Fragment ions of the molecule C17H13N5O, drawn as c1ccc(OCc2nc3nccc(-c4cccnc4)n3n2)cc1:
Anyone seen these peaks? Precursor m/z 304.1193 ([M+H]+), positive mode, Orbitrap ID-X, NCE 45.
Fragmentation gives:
| m/z | rel. int. |
|---|---|
| 107.0486 | 14 |
| 156.0551 | 6 |
| 157.0630 | 7 |
| 170.0582 | 8 |
| 174.0659 | 7 |
| 183.0661 | 7 |
| 198.0770 | 3 |
| 209.0694 | 2 |
| 210.0772 | 27 |
| 211.0849 | 100 |
| 228.0877 | 28 |
| 304.1191 | 6 |
